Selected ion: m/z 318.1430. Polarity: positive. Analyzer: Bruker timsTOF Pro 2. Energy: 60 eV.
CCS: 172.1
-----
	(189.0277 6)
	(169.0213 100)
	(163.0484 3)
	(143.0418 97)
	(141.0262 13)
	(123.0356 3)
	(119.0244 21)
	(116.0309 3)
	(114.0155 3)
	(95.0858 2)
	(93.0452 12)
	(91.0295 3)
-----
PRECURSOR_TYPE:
[M+H]+
Formulas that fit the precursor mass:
C17H20FN3S (-1.5 ppm), C14H18F3N3O2 (+1.9 ppm), C17H17F2N3O (+5.5 ppm), C9H21F2N5O3S (+7.6 ppm); 39 CHNOPSFCl formulas within 10 ppm
What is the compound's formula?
C14H18F3N3O2
Composition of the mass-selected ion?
C14H19F3N3O2+
Which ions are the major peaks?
169.0213 C7H3F2N2O+, 143.0418 C6H5F2N2+, 141.0262 C6H3F2N2+, 119.0244 C6H3N2O+, 93.0452 C5H5N2+
Going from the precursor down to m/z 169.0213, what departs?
C7H16FNO
RDBE:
6
Best-matching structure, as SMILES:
O=C(NCC1CCCCC1O)Nc1ccc(C(F)(F)F)nc1
Name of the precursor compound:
3-{[(1S,2R)-2-hydroxycyclohexyl]methyl}-1-[6-(trifluoromethyl)pyridin-3-yl]urea
